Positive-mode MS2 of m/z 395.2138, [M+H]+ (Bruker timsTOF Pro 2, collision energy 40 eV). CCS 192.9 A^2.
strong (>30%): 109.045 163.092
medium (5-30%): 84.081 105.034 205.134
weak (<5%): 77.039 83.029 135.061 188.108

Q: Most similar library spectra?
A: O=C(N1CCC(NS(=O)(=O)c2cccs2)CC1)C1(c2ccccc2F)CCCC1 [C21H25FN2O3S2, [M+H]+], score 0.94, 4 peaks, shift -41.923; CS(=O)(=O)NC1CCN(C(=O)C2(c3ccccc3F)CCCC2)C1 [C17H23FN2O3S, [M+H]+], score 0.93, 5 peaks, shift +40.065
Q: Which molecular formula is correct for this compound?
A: C24H27FN2O2
Q: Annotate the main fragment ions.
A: 163.092 C11H12F+; 109.045 C7H6F+; 105.034 C7H5O+; 84.081 C5H10N+
Q: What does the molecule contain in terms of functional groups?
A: amide; benzene ring; piperidine; aryl fluoride
Q: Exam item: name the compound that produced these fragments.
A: N-{1-[1-(3-fluorophenyl)cyclopentanecarbonyl]piperidin-4-yl}benzamide
Q: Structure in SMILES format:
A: O=C(NC1CCN(C(=O)C2(c3cccc(F)c3)CCCC2)CC1)c1ccccc1
